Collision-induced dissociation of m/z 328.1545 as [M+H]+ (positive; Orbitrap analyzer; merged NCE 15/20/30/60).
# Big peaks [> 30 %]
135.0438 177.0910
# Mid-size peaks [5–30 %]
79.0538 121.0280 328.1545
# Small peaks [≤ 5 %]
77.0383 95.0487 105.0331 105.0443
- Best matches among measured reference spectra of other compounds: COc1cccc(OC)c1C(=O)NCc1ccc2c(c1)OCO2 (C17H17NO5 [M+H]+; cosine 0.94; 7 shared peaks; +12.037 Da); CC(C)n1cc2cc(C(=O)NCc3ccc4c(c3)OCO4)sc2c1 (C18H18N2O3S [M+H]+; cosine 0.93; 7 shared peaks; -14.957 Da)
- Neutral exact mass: 327.1471
- From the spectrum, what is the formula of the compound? C19H21NO4
- Annotated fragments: 177.0910 C11H13O2+, 135.0438 C8H7O2+, 121.0280 C7H5O2+, 95.0487 C6H7O+, 79.0538 C6H7+
- Are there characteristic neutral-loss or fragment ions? 135.0438 = methylenedioxybenzyl or methoxybenzoyl; 105.0331 = benzoyl
- Best-matching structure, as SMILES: CCCCOc1ccc(C(=O)NCc2ccc3c(c2)OCO3)cc1
